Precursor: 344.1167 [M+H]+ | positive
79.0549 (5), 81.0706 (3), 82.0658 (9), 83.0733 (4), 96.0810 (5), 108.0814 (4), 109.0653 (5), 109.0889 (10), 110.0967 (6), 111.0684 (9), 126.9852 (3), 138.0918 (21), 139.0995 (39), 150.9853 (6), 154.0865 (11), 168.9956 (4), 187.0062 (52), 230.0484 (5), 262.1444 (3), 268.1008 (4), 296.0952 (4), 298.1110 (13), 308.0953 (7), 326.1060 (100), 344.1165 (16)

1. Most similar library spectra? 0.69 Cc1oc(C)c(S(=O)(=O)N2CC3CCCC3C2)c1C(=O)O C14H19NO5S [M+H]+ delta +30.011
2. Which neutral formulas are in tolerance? C15H21NO6S (+1.4 ppm), C17H18N3O3P (+2.5 ppm), C11H20F2N3O5P (-4.2 ppm), C21H14FN3O (-7.8 ppm), C12H25NO6S2 (-8.5 ppm); 70 CHNOPSFCl formulas within 10 ppm
3. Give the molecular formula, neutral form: C15H21NO6S
4. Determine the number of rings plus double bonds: 6
5. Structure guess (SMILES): Cc1oc(C)c(S(=O)(=O)N2CCCC3(CCOC3)C2)c1C(=O)O
6. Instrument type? Bruker timsTOF Pro 2
7. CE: stepped 20/40/60 eV
8. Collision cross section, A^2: 170.3
